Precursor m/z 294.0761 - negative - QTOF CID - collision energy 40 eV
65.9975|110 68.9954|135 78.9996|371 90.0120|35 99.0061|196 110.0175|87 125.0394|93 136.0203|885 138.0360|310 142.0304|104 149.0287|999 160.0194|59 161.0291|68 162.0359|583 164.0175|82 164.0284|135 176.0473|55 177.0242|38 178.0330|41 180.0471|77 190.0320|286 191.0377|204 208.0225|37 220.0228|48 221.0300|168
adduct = [M-H]-
neutral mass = 295.0832
candidate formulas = C11H14N5O3P (-0.2 ppm), C12H13F4NO3 (+0.7 ppm), C11H18ClNO6 (+3.8 ppm), C10H10F5N5 (-7.7 ppm), C11H19FNO3PS (+9.0 ppm); 42 CHNOPSFCl formulas within 10 ppm
formula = C12H13F4NO3
groups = amide, methoxy, benzene ring, trifluoromethyl, aryl fluoride
name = N-[(3-fluoro-4-methoxyphenyl)methyl]-2-(2,2,2-trifluoroethoxy)acetamide
smiles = c1(F)cc(CNC(=O)COCC(F)(F)F)ccc1OC
